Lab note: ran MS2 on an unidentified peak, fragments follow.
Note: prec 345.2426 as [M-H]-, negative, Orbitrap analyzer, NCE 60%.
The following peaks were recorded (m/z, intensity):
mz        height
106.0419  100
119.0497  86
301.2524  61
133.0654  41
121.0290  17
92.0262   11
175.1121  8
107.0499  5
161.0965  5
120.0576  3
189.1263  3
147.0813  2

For [M-H]- the neutral molecule weighs 345.2426 + 1.0073 = 346.2499.
5 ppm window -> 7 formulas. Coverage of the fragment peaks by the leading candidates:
C16H35N4O2P +0.3 ppm, 36%
C15H31FN6O2 +1.8 ppm, 36%
C22H34O3 -2.7 ppm, 99%
C20H33F3O +4.4 ppm, 35%
best_formula=C22H34O3 ppm_error=-2.7 rdbe=6
What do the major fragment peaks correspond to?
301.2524 C21H33O-, loss of carbon dioxide (CO2)
175.1121 C12H15O-, loss of C10H18O2
161.0965 C11H13O-, loss of C11H20O2
133.0654 C9H9O-, loss of C13H24O2
121.0290 C7H5O2-, loss of C15H28O
119.0497 C8H7O-, loss of C14H26O2
107.0499 C7H7O-, loss of C15H26O2
106.0419 C7H6O-, loss of C15H27O2
92.0262 C6H4O-, loss of C16H29O2
These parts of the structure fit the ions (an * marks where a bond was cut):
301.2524 *c1c(O)cccc1CCCCCCCC=CCCCCCC
175.1121 *CCCCCCc1cccc(O)c1*
161.0965 *CCCCCc1cccc(O)c1*
133.0654 *CCCc1cccc(O)c1*
Which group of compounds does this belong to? Benzoic acids and derivatives
Literature-reported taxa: Ginkgo biloba, Anacardium occidentale
Identified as Ginkgolic acid (C22H34O3); SMILES: CCCCCCC=CCCCCCCCc1cccc(O)c1C(=O)O
